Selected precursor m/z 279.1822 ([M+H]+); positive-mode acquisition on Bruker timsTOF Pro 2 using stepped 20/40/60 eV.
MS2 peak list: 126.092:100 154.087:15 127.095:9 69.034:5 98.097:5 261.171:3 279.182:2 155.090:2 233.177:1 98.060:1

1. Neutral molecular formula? C14H22N4O2
2. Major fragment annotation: 154.087 C8H12NO2+; 126.092 C7H12NO+; 98.097 C6H12N+; 69.034 C4H5O+
3. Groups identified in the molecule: amide; lactam; pyrazole
4. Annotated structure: CCc1[nH]nc(NC(=O)C(CC)N2CCCC2=O)c1C
5. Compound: N-(5-ethyl-4-methyl-1H-pyrazol-3-yl)-2-(2-oxopyrrolidin-1-yl)butanamide
